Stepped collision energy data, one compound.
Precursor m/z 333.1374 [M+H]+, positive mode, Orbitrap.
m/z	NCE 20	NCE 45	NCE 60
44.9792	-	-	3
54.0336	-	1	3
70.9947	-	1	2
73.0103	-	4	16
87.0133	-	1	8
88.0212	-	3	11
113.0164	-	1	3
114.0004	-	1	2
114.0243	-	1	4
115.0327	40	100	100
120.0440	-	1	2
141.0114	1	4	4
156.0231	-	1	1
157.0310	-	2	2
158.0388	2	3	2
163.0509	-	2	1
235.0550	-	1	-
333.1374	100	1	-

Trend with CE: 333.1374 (C16H21N4O2S+) dominant early, 115.0327 (C4H7N2S+) dominant late.
{"fragments": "115.0327 C4H7N2S+", "formula": "C16H20N4O2S", "smiles": "CCCCOc1ccc(C=NNC(=O)c2sc(N)nc2C)cc1"}
